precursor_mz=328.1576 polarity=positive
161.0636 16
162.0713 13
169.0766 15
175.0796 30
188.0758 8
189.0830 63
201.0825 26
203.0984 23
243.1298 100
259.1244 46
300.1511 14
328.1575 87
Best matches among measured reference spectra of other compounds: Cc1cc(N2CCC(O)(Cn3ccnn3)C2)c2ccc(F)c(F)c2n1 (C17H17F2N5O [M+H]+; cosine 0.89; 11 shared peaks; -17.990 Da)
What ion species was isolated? [M+H]+
Candidate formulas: C17H18FN5O (+2.4 ppm), C13H26FNO5S (-3.8 ppm), C12H21N7O2S (+7.9 ppm), C15H28Cl2FNO (-8.8 ppm); 35 CHNOPSFCl formulas within 10 ppm
What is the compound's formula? C17H18FN5O
Best-matching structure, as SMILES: Cc1cc(N2CCC(O)(Cn3ccnn3)C2)c2cccc(F)c2n1
MS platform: Bruker timsTOF Pro 2
CE: 20/40/60 eV combined
Collision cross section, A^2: 174.1
